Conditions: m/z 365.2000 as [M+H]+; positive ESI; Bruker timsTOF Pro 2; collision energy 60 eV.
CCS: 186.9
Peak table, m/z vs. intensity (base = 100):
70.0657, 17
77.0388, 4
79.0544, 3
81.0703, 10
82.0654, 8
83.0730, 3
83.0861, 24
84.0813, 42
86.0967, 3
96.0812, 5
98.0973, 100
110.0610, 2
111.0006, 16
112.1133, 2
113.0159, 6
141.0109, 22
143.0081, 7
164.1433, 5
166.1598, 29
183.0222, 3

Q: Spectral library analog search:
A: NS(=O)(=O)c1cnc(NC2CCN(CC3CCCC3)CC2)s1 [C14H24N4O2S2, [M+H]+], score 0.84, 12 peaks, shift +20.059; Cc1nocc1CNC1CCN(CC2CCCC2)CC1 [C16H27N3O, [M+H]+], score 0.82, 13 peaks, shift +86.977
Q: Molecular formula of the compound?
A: C20H29ClN2O2
Q: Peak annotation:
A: 166.1598 C11H20N+; 141.0109 C7H6ClO+; 111.0006 C6H4Cl+; 98.0973 C6H12N+; 84.0813 C5H10N+; 83.0861 C6H11+; 81.0703 C6H9+; 70.0657 C4H8N+
Q: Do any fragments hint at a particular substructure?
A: 84.0813 = tetrahydropyridinium (piperidine type)
Q: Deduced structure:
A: O=C(CCOc1cccc(Cl)c1)NC1CCN(CC2CCCC2)CC1
